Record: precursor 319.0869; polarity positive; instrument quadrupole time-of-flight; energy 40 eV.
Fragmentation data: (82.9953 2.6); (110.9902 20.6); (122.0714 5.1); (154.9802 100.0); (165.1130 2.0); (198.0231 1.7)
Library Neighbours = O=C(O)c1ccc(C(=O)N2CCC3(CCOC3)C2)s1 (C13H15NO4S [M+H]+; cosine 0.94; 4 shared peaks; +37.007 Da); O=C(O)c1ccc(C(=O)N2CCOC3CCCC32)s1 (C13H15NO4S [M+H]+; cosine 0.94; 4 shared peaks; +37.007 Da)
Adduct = [M+H]+
Neutral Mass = 318.0787
Formula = C14H14N4O3S
Smiles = O=C(O)c1ccc(C(=O)N2CCN(c3ncccn3)CC2)s1
